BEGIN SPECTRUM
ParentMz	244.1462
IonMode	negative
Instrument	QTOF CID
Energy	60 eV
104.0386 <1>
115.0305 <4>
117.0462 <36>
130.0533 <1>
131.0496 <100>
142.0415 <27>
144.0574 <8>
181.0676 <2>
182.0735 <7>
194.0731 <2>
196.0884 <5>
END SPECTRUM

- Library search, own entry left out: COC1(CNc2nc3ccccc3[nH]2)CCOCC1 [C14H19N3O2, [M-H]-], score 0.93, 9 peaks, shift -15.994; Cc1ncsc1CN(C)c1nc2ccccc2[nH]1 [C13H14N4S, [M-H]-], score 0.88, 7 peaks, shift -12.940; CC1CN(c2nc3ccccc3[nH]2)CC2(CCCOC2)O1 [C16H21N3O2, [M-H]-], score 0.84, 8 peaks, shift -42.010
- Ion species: [M-H]-
- State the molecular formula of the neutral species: C14H19N3O
- What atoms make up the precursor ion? C14H18N3O-
- Formula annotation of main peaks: 182.0735 C11H8N3-; 144.0574 C8H6N3-; 117.0462 C7H5N2-
- Which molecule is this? N-{[1-(2-methoxyethyl)cyclopropyl]methyl}-1H-1,3-benzodiazol-2-amine
- Any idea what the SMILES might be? COCCC1(CNc2nc3ccccc3[nH]2)CC1
